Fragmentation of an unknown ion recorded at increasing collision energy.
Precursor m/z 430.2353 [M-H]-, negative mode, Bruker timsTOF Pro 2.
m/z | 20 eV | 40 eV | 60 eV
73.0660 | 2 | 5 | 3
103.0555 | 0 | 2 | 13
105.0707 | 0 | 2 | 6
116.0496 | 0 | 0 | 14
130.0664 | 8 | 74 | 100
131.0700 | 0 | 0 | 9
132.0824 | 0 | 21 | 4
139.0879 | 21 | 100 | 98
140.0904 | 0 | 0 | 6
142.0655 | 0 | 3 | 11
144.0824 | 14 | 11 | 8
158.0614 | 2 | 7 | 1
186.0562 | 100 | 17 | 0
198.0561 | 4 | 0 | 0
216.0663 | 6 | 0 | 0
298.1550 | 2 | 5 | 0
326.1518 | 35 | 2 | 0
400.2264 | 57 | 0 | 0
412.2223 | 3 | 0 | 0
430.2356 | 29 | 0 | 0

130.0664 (C9H8N-) becomes the base peak at high energy, while 186.0562 (C11H8NO2-) holds that role at low energy.
Q: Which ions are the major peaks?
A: 400.2264 C22H30N3O4-, 326.1518 C18H20N3O3-, 186.0562 C11H8NO2-, 144.0824 C10H10N-, 142.0655 C10H8N-, 139.0879 C7H11N2O-, 132.0824 C9H10N-, 130.0664 C9H8N-
Q: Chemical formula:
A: C23H33N3O5
Q: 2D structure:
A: CC(C)(C)OC(=O)N1CCCCC1CNC(=O)C(=O)N1CCc2ccccc2C1CO
